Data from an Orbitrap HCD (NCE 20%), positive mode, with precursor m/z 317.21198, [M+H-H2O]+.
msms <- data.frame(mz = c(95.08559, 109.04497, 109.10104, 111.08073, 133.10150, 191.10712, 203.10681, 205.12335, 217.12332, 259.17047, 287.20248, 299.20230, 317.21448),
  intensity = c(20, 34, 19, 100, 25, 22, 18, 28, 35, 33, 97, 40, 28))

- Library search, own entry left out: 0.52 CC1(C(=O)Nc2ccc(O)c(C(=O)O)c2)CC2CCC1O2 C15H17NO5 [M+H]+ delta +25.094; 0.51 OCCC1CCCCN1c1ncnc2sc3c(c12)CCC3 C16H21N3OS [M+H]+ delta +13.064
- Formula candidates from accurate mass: C13H30N6O2S (+0.5 ppm), C20H30O4 (+2.6 ppm), C18H35FS2 (-3.5 ppm), C8H25F3N10O (-3.7 ppm); 10 CHNOPSFCl formulas within 5 ppm
- Formula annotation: C20H30O4
- What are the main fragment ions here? 299.20230 C20H27O2+, 287.20248 C19H27O2+, 259.17047 C17H23O2+, 217.12332 C14H17O2+, 205.12335 C13H17O2+, 191.10712 C12H15O2+, 133.10150 C10H13+, 111.08073 C7H11O+
- What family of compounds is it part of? Prenol lipids
- Deduced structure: CC1=C(CCC2=CCOC2=O)C2(C)CCC(O)C(C)(CO)C2CC1
- Known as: Deoxyandrographolide
- Which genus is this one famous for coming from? Andrographis
